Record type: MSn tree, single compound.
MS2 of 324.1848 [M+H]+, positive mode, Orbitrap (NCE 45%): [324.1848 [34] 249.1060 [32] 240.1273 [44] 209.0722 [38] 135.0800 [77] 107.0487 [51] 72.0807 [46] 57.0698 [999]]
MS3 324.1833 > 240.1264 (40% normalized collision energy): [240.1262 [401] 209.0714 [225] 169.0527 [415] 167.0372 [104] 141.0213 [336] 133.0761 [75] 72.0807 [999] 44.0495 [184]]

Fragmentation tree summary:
C17H27ClN3O+ -(C5H8O)-> C12H19ClN3+
Question: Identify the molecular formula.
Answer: C17H26ClN3O
Question: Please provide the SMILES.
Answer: CC(C)(C)C(=O)Nc1cccc(Cl)c1N1CCN(CC)CC1
